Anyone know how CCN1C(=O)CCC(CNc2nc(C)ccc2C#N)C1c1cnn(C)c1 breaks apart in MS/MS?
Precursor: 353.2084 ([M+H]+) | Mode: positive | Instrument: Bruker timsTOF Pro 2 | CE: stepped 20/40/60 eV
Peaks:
| m/z | rel. int. |
|---|---|
| 80.050 | 3 |
| 92.050 | 2 |
| 94.066 | 5 |
| 95.062 | 4 |
| 119.061 | 3 |
| 121.077 | 35 |
| 133.077 | 45 |
| 135.093 | 4 |
| 146.072 | 12 |
| 147.092 | 4 |
| 149.108 | 6 |
| 163.088 | 16 |
| 175.088 | 9 |
| 208.145 | 100 |
| 220.145 | 57 |
Collision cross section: 186.4
